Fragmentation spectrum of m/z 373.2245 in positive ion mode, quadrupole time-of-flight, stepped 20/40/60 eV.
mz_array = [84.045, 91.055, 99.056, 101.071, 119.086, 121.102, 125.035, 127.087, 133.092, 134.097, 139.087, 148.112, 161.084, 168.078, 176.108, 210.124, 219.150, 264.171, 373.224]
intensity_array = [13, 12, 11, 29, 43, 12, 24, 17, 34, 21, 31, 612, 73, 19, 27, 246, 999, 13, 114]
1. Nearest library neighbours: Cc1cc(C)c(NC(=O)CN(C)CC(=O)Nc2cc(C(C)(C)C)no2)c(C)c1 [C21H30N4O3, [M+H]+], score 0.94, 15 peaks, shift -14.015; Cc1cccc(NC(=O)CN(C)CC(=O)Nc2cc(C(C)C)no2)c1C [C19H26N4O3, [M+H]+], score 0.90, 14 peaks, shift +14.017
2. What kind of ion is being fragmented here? [M+H]+
3. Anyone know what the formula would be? C20H28N4O3
4. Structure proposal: Cc1cc(C)c(NC(=O)CN(C)CC(=O)Nc2cc(C(C)C)no2)c(C)c1
